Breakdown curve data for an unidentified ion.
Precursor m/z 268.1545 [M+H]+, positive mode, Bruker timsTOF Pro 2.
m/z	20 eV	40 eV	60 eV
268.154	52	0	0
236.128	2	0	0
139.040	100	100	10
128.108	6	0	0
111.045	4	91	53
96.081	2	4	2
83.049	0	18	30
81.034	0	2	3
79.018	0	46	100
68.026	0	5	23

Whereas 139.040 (C7H7O3+) is the most intense fragment under gentle conditions, 79.018 (C5H3O+) prevails under harsh ones.
- Molecular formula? C14H21NO4
- Annotation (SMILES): COCC1CCCN(Cc2ccc(C(=O)OC)o2)C1
